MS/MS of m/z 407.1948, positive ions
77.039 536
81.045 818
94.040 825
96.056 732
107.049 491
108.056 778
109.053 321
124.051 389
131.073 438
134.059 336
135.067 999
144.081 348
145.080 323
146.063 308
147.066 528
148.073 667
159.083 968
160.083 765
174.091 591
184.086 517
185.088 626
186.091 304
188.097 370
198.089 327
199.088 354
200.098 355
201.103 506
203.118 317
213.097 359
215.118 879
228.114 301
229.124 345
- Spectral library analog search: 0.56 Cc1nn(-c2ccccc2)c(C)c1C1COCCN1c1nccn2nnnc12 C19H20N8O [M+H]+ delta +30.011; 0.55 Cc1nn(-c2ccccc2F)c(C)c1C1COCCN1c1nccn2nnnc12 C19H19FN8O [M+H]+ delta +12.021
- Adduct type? [M+H]+
- Which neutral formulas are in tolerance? C20H22N8O2 (+2.3 ppm), C18H34Cl2F2O3 (+5.5 ppm), C15H31FO11 (+6.1 ppm), C25H22N6 (-7.6 ppm); 118 CHNOPSFCl formulas within 10 ppm
- Which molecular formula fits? C20H22N8O2
- Main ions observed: 215.118 C13H15N2O+; 201.103 C12H13N2O+; 199.088 C12H11N2O+; 107.049 C7H7O+; 77.039 C6H5+
- Any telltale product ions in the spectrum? 77.039 = phenyl
- Annotated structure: COc1cccc(-n2nc(C)c(C3COCCN3c3nccn4nnnc34)c2C)c1
- Instrument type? Bruker timsTOF Pro 2
- Collision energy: 60 eV
- Collision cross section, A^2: 198.4
